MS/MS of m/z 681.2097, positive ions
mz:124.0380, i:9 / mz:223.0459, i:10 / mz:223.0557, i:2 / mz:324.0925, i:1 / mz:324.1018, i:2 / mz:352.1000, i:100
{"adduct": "[2M+Na]+", "formula": "C13H14F3N5O2", "fragments": "124.0380 C4H7NNaO2+", "smiles": "CC(CO)NC(=O)Nc1cn(-c2ccccc2C(F)(F)F)nn1", "instrument": "Bruker timsTOF Pro 2", "collision_energy": "20/40/60 eV combined", "ccs": "252.8"}
